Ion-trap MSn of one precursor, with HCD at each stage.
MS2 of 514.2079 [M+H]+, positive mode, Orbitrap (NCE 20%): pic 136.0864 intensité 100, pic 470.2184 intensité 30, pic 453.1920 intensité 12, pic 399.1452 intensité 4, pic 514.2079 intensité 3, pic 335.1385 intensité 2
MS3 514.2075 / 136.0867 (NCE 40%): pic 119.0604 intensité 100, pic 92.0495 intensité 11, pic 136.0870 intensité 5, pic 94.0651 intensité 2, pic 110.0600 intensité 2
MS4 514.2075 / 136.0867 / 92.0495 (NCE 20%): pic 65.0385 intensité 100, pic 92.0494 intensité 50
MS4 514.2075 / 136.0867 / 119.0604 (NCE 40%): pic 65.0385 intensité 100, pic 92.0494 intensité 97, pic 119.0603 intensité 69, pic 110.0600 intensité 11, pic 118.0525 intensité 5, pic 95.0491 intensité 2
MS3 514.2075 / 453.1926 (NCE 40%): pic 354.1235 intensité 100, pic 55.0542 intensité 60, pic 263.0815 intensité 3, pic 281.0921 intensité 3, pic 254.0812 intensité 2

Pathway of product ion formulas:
C28H28N5O5+, minus C21H18N2O5 gives C7H10N3+, minus CH4N2 gives C6H6N+
C28H28N5O5+, minus C21H18N2O5 gives C7H10N3+, minus H3N gives C7H7N2+
C28H28N5O5+, minus CH3NO2 gives C27H25N4O3+
formula	C28H27N5O5
class	Anilides
smiles	C=Cc1cc(C(=O)Nc2ccc(C(=N)N)cc2)c(-c2ccc(C(=O)NCC3CC3)nc2C(=O)O)cc1OC
name	Avoralstat
